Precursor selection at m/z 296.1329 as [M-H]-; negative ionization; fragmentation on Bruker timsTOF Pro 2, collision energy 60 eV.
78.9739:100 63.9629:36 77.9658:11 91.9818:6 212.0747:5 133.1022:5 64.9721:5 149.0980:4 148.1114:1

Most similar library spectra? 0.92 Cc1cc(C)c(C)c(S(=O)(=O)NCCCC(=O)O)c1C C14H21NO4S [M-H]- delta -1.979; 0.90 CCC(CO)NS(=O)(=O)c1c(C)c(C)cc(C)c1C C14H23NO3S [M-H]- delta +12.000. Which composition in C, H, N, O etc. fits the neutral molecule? C15H23NO3S. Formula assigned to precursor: C15H22NO3S-. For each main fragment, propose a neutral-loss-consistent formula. 212.0747 C10H14NO2S-; 91.9818 CH2NO2S-; 78.9739 HNO2S-; 77.9658 NO2S-; 63.9629 O2S-. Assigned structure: Cc1cc(C)c(C)c(S(=O)(=O)NCC(O)C2CC2)c1C. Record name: N-(2-cyclopropyl-2-hydroxyethyl)-2,3,5,6-tetramethylbenzene-1-sulfonamide.
